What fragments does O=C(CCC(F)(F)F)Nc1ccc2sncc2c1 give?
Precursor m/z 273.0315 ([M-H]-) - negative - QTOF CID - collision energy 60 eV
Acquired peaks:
[80.9796,28]  [96.9973,21]  [115.0297,116]  [117.0447,264]  [131.9911,159] [C7H2NS-]  [134.0065,46] [C7H4NS-]  [148.0092,327] [C7H4N2S-]  [149.0180,148] [C7H5N2S-]  [159.0012,999] [C8H3N2S-]  [174.9954,27] [C8H3N2OS-]  [183.0036,28]  [184.0109,24]  [185.0170,60] [C10H5N2S-]
